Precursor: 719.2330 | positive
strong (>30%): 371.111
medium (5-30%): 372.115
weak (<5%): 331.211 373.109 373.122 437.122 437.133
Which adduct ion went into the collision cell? [2M+Na]+
Formula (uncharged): C19H16N4O3
Precursor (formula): C38H32N8NaO6+
Top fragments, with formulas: 371.111 C19H16N4NaO3+
Instrument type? Bruker timsTOF Pro 2
Collision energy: 20/40/60 eV combined
CCS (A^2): 261.3
